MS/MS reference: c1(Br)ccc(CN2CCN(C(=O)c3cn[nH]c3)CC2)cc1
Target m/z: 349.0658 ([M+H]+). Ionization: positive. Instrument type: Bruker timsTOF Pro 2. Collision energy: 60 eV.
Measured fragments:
168.9655(100) (C7H6Br+)
90.0468(65) (C7H6+)
95.0242(37) (C4H3N2O+)
89.0388(36) (C7H5+)
85.0761(2) (C4H9N2+)
CCS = 180.7
